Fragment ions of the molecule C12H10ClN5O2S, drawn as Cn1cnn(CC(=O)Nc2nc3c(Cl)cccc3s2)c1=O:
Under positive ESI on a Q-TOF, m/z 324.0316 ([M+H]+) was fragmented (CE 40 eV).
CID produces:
up to 5%: 210.973, 100.051, 169.983, 237.984, 149.017, 194.979. 5 to 30%: 196.994. over 30%: 112.051, 184.994.
